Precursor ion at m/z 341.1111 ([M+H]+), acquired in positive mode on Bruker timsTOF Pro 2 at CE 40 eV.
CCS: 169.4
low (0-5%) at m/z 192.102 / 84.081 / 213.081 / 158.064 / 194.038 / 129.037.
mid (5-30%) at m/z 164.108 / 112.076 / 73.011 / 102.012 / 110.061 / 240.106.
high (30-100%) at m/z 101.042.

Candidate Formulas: C17H19F2O3P (-0.5 ppm), C15H26Cl2O2S (+2.3 ppm), C8H19F3N4O5S (+2.9 ppm), C14H20N4O2S2 (+3.1 ppm), C15H17FN2O6 (-9.5 ppm); 88 CHNOPSFCl formulas within 10 ppm
Formula: C14H20N4O2S2
Fragments: 164.108 C10H14NO+, 112.076 C6H10NO+, 101.042 C5H9S+
Groups: amide, thioether, piperidine
Smiles: CSC1(C(=O)N2CCC(C(=O)Nc3nncs3)CC2)CCC1
